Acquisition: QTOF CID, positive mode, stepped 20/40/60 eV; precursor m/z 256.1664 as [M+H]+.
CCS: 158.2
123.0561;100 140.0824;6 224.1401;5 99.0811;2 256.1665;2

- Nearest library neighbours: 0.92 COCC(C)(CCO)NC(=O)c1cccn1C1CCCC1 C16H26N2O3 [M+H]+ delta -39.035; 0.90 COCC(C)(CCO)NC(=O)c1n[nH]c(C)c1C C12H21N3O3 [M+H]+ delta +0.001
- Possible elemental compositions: C9H22FN3O4 (-1.2 ppm), C12H21N3O3 (+3.3 ppm), C10H18FN7 (-6.5 ppm); 6 CHNOPSFCl formulas within 10 ppm
- Determine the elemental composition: C12H21N3O3
- Top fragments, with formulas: 224.1401 C11H18N3O2+, 140.0824 C6H10N3O+, 123.0561 C6H7N2O+
- Which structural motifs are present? amide, alcohol, methoxy, pyrazole
- Predicted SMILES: COCC(C)(CCO)NC(=O)c1cnn(C)c1C
- Which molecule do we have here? N-(4-hydroxy-1-methoxy-2-methylbutan-2-yl)-1,5-dimethyl-1H-pyrazole-4-carboxamide
